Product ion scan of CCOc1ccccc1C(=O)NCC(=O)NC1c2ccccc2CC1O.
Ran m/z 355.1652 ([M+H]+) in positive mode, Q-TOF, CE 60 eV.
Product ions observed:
121.029  1000 [C7H5O2+] / 121.066  269 [C8H9O+] / 93.034  226 [C6H5O+] / 103.055  128 [C8H7+] / 131.049  122 [C9H7O+] / 91.055  121 [C7H7+] / 77.039  107 [C6H5+] / 149.058  73 / 65.039  56 [C5H5+] / 105.069  40 [C8H9+] / 133.065  40 [C9H9O+] / 93.070  23 [C7H9+]
CCS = 263.6
